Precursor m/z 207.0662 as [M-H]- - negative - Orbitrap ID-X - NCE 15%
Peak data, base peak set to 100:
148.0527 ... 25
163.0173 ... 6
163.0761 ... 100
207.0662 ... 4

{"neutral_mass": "208.0736", "candidate_formulas": "C11H12O4 (-0.4 ppm), C9H14F2OS (+0.6 ppm), C6H13ClN4O2 (+3.7 ppm), C5H13N4O3P (+4.6 ppm)", "formula": "C11H12O4", "neutral_losses": "CO2 (carbon dioxide) to 163.0761", "rdbe": "6", "name": "8-Methoxy-chroman-3-carboxylic acid", "smiles": "COc1cccc2c1OCC(C(=O)O)C2"}
